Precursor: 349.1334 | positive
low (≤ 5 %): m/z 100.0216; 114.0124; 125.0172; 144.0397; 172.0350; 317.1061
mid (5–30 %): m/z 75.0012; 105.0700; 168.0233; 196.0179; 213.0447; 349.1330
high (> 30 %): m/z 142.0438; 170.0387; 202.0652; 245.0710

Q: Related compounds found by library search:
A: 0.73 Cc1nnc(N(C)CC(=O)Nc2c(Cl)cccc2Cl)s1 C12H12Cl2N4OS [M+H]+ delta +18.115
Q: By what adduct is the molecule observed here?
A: [M+H]+
Q: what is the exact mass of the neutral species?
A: 348.1256
Q: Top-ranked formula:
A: C16H20N4O3S
Q: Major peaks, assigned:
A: 317.1061 C15H17N4O2S+, 170.0387 C6H8N3OS+, 168.0233 C6H6N3OS+, 142.0438 C5H8N3S+, 114.0124 C3H4N3S+, 105.0700 C8H9+
Q: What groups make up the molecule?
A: ester, methoxy, urea, benzene ring
Q: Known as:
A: methyl 4-(5-{[(1-phenylethyl)carbamoyl]amino}-1,3,4-thiadiazol-2-yl)butanoate
Q: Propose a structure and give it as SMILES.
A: c1(C(C)NC(=O)Nc2nnc(CCCC(=O)OC)s2)ccccc1
Q: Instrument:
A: Bruker timsTOF Pro 2
Q: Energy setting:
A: 20/40/60 eV combined
Q: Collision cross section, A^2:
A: 184.8
